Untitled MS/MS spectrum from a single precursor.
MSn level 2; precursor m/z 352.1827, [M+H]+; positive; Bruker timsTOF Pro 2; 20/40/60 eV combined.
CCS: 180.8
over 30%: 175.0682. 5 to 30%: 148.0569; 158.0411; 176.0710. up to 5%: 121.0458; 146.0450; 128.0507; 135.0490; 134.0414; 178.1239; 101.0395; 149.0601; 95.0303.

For [M+H]+ the neutral molecule weighs 352.1827 - 1.0073 = 351.1754.
formula_candidates=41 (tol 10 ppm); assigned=C21H22FN3O; error=+2.1 ppm; rdbe=12
Given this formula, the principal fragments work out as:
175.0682 C10H8FN2+, loss of C11H15NO
158.0411 C10H5FN+, loss of C11H18N2O
Fragment-to-structure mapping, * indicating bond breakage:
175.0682 *Cc1c[nH]nc1-c1ccc(F)cc1
Conclusion: {[3-(4-fluorophenyl)-1H-pyrazol-4-yl]methyl}({[(2R,3S)-2-phenyloxolan-3-yl]methyl})amine, C21H22FN3O, Fc1ccc(-c2n[nH]cc2CNCC2CCOC2c2ccccc2)cc1.
